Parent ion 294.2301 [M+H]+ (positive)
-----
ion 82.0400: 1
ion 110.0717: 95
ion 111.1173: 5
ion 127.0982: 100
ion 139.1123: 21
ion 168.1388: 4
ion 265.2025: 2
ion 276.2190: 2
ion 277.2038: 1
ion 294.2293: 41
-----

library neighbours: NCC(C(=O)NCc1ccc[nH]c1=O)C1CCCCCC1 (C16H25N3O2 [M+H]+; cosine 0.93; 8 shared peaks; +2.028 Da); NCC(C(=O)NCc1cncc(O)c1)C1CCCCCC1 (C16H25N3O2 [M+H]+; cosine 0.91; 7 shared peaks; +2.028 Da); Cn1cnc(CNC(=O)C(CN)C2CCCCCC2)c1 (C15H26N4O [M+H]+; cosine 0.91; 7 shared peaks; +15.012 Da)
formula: C15H27N5O
fragments: 168.1388 C10H18NO+, 139.1123 C9H15O+, 127.0982 C5H11N4+, 111.1173 C8H15+, 110.0717 C5H8N3+
rdbe: 5
groups: amide, primary amine
smiles: CCn1ncc(CNC(=O)C(CN)C2CCCCCC2)n1
instrument: Bruker timsTOF Pro 2
collision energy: 20 eV
